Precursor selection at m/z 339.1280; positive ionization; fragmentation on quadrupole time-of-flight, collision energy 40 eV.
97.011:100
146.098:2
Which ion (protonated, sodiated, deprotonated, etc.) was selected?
[M+H]+
Composition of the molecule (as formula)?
C18H18N4OS
Peak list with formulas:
97.011 C5H5S+
Canonical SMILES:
CC1c2ccccc2CCN1C(=O)c1cn(Cc2cccs2)nn1
